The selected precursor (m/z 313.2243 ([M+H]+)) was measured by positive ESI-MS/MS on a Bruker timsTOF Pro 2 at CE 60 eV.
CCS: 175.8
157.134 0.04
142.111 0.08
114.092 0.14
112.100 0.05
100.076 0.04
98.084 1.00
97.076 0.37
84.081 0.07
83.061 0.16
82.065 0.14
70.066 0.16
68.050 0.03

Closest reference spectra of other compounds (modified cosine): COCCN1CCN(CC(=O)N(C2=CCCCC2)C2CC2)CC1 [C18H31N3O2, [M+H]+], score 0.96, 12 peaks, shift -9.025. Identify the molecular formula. C15H28N4O3. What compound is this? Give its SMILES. C1CCNC(=O)C(NC(=O)CN2CCN(CCOC)CC2)C1.
